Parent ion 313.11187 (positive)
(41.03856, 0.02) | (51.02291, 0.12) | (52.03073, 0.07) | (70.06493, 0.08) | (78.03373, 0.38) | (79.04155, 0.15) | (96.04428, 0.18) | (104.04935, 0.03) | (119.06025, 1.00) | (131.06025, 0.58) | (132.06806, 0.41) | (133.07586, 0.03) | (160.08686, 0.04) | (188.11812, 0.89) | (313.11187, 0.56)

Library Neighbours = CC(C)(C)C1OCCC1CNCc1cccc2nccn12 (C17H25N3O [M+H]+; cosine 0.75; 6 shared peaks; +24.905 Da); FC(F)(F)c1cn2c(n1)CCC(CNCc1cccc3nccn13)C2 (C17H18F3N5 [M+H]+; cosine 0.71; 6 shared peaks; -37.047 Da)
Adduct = [M+H]+
Neutral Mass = 312.1045
Formula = C16H16N4OS
Precursor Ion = C16H17N4OS+
Smiles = O=C(Nc1cccs1)N(Cc1cnc2ccccn12)C1CC1
Instrument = Orbitrap ID-X, MSn scans merged into one pseudo-MS2
Collision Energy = merged NCE 20/40/45/60
